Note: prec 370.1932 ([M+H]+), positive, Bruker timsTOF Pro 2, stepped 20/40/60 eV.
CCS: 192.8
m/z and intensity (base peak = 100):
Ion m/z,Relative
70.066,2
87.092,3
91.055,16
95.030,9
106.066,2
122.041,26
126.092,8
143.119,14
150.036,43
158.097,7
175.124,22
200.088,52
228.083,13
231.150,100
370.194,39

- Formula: C21H24FN3O2
- Report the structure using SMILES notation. CCC(=O)N1CCC(NC(C(=O)Nc2ccc(F)cc2)c2ccccc2)C1
